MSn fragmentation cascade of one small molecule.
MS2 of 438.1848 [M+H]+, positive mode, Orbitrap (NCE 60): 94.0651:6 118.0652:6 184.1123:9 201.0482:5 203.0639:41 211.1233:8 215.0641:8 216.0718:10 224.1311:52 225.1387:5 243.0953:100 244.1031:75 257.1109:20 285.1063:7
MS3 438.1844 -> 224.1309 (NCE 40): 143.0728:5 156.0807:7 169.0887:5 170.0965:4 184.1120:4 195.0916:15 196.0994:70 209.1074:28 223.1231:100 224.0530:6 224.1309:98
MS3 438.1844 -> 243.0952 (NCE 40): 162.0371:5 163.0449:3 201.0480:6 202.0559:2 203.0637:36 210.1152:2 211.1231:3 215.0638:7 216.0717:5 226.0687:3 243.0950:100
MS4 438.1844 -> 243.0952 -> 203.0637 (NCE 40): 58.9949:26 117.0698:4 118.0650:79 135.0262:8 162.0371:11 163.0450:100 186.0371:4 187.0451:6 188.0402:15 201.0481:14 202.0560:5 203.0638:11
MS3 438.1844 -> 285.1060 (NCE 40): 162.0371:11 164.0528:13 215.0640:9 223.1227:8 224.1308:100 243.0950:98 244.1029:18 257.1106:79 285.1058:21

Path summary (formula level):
C24H28N3O3S+ -(C10H13NO3)-> C14H15N2S+ -(C3H4)-> C11H11N2S+
C24H28N3O3S+ -(C8H11NO2)-> C16H17N2OS+
FORMULA	C24H27N3O3S
SMILES	COc1ccc(OC)c(NC(=O)CSC2=NC3(CCCC3)N=C2c2ccc(C)cc2)c1
